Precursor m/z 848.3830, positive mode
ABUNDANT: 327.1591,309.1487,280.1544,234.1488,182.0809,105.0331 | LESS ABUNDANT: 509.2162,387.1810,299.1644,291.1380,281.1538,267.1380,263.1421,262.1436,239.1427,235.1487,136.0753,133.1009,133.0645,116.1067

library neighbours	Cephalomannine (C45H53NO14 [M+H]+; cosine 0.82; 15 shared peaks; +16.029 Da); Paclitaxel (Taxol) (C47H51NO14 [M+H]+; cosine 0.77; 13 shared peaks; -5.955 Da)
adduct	[M+H]+
formula	C46H57NO14
fragments	509.2162 C29H33O8+, 280.1544 C15H22NO4+, 262.1436 C15H20NO3+, 234.1488 C14H20NO2+, 116.1067 C6H14NO+, 105.0331 C7H5O+
diagnostic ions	105.0331 = benzoyl
rdbe	19
groups	ester; amide; ketone; alcohol; benzene ring
name	Taxol C
smiles	CCCCCC(=O)NC(c1ccccc1)C(O)C(=O)OC1CC2(O)C(OC(=O)c3ccccc3)C3C4(OC(C)=O)COC4CC(O)C3(C)C(=O)C(OC(C)=O)C(=C1C)C2(C)C
reported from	Taxus cuspidata, Taxus baccata, Taxus wallichiana, Taxus canadensis
instrument	Orbitrap ID-X
collision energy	20% (normalized)
